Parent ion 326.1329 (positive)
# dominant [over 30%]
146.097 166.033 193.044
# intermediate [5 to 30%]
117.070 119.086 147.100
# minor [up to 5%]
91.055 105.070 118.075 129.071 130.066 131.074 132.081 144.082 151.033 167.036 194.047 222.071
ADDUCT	[M+H]+
FORMULA	C18H19N3OS
SMILES	Cc1sc2nc(CN3CCc4ccccc4C3)[nH]c(=O)c2c1C
INSTRUMENT	Bruker timsTOF Pro 2
COLLISION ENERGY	40 eV
CCS	179.2
